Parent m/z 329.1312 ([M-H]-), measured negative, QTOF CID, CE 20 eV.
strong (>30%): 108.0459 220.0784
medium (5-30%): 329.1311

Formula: C18H19FN2O3. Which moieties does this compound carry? amide, phenol, benzene ring, pyridine, piperidine, aryl fluoride. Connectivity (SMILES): Cc1cnccc1OC1CCN(C(=O)c2cccc(F)c2O)CC1.
